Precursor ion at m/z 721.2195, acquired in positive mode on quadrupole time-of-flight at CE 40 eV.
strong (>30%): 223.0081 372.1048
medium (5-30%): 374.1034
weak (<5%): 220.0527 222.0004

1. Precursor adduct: [2M+Na]+
2. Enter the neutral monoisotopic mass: 349.1148
3. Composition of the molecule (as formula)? C18H20FNO3S
4. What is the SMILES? CC(C)Oc1ccccc1CS(=O)CC(=O)Nc1cccc(F)c1
